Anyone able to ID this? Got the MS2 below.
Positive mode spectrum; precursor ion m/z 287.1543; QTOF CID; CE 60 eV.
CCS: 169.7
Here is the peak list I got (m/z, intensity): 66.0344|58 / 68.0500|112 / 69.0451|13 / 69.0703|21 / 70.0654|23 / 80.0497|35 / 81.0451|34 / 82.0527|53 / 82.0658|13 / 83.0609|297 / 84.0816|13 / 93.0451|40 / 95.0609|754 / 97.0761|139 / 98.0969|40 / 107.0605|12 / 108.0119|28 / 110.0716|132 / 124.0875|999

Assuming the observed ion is [M+H]+, M is 287.1543 - 1.0073 = 286.1470 Da.
Taking C12H22N4O2S from the 18 candidates at 10 ppm (+2.4 ppm error, RDBE 4).
Explained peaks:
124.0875 C6H10N3+, loss of C6H13NO2S
110.0716 C5H8N3+, loss of C7H15NO2S
97.0761 C5H9N2+, loss of C7H14N2O2S
95.0609 C5H7N2+, loss of C7H16N2O2S
93.0451 C5H5N2+, loss of C7H18N2O2S
83.0609 C4H7N2+, loss of C8H16N2O2S
82.0527 C4H6N2+, loss of C8H17N2O2S
68.0500 C4H6N+, loss of C8H17N3O2S
66.0344 C4H4N+, loss of C8H19N3O2S
Formula C12H22N4O2S - structure CC1CCCN(S(=O)(=O)N(C)Cc2cnn(C)c2)C1.
